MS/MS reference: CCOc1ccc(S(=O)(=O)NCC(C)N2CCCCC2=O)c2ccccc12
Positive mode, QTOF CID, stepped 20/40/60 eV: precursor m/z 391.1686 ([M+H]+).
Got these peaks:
	139.124 [999] [C8H15N2+]
	140.109 [804] [C8H14NO+]
	219.080 [193]
	159.045 [128]
	143.050 [107] [C10H7O+]
	391.170 [97] [C20H27N2O4S+]
	171.081 [79] [C12H11O+]
	112.113 [64] [C7H14N+]
